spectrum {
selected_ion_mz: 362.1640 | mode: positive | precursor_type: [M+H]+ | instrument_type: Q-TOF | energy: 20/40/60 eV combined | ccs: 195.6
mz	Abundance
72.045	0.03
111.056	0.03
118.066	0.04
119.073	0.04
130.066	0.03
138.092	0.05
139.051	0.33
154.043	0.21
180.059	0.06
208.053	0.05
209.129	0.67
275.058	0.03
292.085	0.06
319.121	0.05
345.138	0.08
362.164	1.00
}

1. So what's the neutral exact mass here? 361.1557
2. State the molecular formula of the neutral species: C19H24ClN3O2
3. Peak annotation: 345.138 C19H22ClN2O2+; 319.121 C17H20ClN2O2+; 292.085 C14H15ClN3O2+; 209.129 C11H17N2O2+; 208.053 C11H11ClNO+; 180.059 C10H11ClN+; 154.043 C8H9ClN+; 139.051 C6H7N2O2+
4. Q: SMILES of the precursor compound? CCC(CC)c1cc(C(=O)N2CCNC(c3ccccc3Cl)C2)on1
